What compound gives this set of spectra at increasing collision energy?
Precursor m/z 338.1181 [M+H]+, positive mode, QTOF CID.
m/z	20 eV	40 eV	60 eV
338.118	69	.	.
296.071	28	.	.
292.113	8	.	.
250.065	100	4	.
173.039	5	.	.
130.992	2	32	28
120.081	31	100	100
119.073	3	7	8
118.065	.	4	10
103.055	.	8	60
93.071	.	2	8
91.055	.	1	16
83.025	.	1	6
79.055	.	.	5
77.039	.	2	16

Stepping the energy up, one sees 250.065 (C11H12N3O2S+) lose its lead to 120.081 (C8H10N+).
Best-fit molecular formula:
C15H19N3O4S
Enter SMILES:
CC(C)n1cc(S(=O)(=O)NC(Cc2ccccc2)C(=O)O)cn1
